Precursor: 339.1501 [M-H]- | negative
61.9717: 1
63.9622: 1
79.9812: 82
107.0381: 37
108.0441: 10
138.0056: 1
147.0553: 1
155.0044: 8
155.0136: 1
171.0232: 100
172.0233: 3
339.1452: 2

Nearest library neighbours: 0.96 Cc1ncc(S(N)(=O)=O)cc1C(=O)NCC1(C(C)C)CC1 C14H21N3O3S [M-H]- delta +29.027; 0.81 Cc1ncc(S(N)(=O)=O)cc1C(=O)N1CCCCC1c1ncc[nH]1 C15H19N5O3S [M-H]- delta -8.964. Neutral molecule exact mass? 340.1569. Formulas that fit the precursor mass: C15H24N4O3S (+1.4 ppm), C15H22ClFN6 (-1.4 ppm), C13H29N2O4PS (-3.5 ppm), C20H21FN2O2 (-3.9 ppm); 46 CHNOPSFCl formulas within 10 ppm. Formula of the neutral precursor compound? C15H24N4O3S. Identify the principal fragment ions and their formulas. 171.0232 C6H7N2O2S-; 79.9812 H2NO2S-. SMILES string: CCCN1CCCC1CNC(=O)c1cc(S(N)(=O)=O)cnc1C. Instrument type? Bruker timsTOF Pro 2. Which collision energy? 40 eV. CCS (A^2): 183.4.
